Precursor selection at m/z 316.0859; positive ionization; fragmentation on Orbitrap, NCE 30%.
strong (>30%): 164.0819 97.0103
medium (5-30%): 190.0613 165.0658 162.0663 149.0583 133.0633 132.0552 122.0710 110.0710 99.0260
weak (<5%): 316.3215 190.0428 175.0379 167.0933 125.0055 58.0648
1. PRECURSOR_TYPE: [M+H]+
2. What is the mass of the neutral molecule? 315.0790
3. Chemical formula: C14H13N5O2S
4. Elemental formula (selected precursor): C14H14N5O2S+
5. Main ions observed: 125.0055 C6H5OS+; 99.0260 C5H7S+; 97.0103 C5H5S+
6. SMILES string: COc1cc(NC(=O)Cc2cccs2)cc(-n2cnnn2)c1
